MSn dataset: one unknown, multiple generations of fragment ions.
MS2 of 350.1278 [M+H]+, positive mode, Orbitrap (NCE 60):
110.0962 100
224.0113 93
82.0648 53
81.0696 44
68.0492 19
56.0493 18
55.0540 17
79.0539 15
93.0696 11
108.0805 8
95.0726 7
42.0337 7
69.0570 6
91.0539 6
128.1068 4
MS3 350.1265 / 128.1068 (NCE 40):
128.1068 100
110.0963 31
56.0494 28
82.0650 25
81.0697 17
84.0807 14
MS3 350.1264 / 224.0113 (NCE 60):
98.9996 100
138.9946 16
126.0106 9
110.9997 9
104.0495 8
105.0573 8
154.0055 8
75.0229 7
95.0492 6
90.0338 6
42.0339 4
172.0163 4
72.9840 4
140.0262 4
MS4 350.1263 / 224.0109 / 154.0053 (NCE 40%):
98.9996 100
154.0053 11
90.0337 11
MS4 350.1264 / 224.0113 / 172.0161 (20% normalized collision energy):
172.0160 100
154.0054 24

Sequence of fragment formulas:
C17H21ClN3O3+, minus C7H14N2 gives C10H7ClNO3+, minus C3H2O2 gives C7H5ClNO+
{"formula": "C17H20ClN3O3", "class": "Organoheterocyclic compounds > Benzoxazines > Benzoxazinones", "smiles": "CN1C(=O)COc2c(C(=O)NC3CN4CCC3CC4)cc(Cl)cc21", "name": "Azasetron"}
